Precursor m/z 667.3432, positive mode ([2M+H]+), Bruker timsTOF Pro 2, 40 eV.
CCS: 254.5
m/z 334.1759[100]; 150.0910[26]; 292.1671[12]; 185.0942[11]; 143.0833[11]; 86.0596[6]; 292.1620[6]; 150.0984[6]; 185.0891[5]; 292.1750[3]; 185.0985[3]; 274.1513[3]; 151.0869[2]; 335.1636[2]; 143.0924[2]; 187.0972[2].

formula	C17H23N3O4
fragments	334.1759 C17H24N3O4+, 292.1671 C15H22N3O3+, 150.0910 C9H12NO+, 143.0833 C6H11N2O2+, 86.0596 C4H8NO+
smiles	CCOc1ccc(N2CC(C(=O)NCCNC(C)=O)CC2=O)cc1
